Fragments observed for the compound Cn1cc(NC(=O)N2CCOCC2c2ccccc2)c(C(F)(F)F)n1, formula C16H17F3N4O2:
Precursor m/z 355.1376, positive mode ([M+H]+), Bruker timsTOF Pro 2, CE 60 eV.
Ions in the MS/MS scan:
172.0322,1.00 = C6H4F2N3O+;149.0462,0.29 = C6H5N4O+;121.0508,0.17 = C5H5N4+
175.0629,0.07;103.0559,0.04;77.0390,0.04 = C6H5+
120.0811,0.03 = C8H10N+;120.0567,0.02;117.0586,0.02
145.0437,0.02;175.0561,0.02;148.0395,0.02
